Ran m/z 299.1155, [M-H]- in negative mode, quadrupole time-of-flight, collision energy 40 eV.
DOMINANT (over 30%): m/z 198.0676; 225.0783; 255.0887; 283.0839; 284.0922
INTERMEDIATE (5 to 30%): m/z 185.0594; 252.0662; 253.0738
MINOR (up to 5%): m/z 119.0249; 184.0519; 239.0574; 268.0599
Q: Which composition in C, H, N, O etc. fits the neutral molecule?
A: C15H16N4O3
Q: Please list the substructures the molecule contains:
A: methoxy; aniline nitrogen; benzene ring; pyrimidine
Q: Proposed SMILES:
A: COCc1nc(C)cc(Nc2ccc3c(c2)oc(=O)n3C)n1
